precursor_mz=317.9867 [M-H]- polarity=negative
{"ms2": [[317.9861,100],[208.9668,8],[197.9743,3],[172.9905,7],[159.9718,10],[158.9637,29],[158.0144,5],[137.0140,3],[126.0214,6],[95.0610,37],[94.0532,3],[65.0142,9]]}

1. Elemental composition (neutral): C11H11Cl2N3O2S
2. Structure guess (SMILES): Cc1nn(C)cc1S(=O)(=O)Nc1ccc(Cl)c(Cl)c1
3. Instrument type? Orbitrap ID-X, MSn scans merged into one pseudo-MS2
4. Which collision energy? NCE 20/40/45/60 merged
